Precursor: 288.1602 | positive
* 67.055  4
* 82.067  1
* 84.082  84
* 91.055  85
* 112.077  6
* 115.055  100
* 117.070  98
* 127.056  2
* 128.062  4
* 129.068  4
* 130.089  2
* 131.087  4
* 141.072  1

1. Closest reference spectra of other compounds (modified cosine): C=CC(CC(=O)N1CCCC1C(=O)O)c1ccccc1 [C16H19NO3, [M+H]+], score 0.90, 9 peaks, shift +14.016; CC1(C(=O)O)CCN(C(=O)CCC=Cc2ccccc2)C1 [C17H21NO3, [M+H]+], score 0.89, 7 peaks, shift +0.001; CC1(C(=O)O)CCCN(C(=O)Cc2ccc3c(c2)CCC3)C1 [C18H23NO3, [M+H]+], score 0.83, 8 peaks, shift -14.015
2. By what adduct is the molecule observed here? [M+H]+
3. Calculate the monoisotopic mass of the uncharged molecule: 287.1521
4. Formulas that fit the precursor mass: C10H21N7OS (+0.3 ppm), C12H24F3NOS (-0.5 ppm), C17H21NO3 (+2.7 ppm), C7H22FN7O2S (-3.7 ppm); 17 CHNOPSFCl formulas within 10 ppm
5. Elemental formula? C17H21NO3
6. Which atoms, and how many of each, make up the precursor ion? C17H22NO3+
7. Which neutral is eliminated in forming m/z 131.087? C7H11NO3
8. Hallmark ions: 91.055 = benzyl/tropylium, 84.082 = tetrahydropyridinium (piperidine type)
9. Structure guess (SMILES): C(=O)(O)C1CCCN(C(=O)CCC=Cc2ccccc2)C1
10. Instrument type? Bruker timsTOF Pro 2
11. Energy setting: 60 eV
12. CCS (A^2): 166.1
